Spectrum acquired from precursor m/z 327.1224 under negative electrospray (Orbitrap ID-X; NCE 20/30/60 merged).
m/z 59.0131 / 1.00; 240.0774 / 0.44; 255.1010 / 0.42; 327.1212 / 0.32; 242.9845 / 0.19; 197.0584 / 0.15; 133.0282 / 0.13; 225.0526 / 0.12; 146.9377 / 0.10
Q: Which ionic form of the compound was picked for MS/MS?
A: [M-H]-
Q: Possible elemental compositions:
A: C9H22Cl2N8O (+1.0 ppm), C19H20O5 (-4.3 ppm), C11H21FN2O8 (+4.5 ppm); 29 CHNOPSFCl formulas within 5 ppm
Q: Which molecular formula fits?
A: C19H20O5
Q: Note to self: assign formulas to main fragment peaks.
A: 255.1010 C16H15O3-, 240.0774 C15H12O3-, 133.0282 C8H5O2-, 59.0131 C2H3O2-
Q: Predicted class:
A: Phenylpropanoids and polyketides / Stilbenes
Q: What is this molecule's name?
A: 4,5-bis(2-methoxyphenyl)-5-oxopentanoic acid
Q: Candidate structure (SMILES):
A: COc1ccccc1C(=O)C(CCC(=O)O)c1ccccc1OC
